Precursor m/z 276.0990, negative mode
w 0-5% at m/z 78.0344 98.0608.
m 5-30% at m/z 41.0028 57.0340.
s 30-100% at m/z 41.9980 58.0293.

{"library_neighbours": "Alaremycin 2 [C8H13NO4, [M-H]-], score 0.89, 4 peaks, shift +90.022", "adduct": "[M-H]-", "formula": "C13H15N3O4", "precursor_ion": "C13H14N3O4-", "smiles": "CC(=O)NC1CCN(C(=O)c2ccc(C(=O)O)nc2)C1", "instrument": "Orbitrap ID-X", "collision_energy": "NCE 60"}
